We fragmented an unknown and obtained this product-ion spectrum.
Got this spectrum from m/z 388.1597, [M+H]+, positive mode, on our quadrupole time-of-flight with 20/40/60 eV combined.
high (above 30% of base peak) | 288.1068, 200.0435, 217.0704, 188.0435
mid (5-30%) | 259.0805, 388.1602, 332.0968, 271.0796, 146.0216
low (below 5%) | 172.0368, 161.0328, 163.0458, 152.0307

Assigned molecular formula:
C16H20F3N5O3
Structural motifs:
amide; carbamate; pyridine; trifluoromethyl
What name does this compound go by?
tert-butyl N-[2-({[6-(trifluoromethyl)-[1,2,4]triazolo[4,3-a]pyridin-3-yl]methyl}carbamoyl)ethyl]carbamate
Predicted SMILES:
CC(C)(C)OC(=O)NCCC(=O)NCc1nnc2ccc(C(F)(F)F)cn12
